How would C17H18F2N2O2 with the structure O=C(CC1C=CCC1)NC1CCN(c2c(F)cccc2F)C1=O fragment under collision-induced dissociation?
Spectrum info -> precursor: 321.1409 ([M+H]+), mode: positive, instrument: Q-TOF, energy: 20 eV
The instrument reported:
# mz|I(rel)
213.084|100
321.142|14
303.132|13
196.058|6
142.047|4
237.084|4
185.089|3
CCS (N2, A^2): 171.9
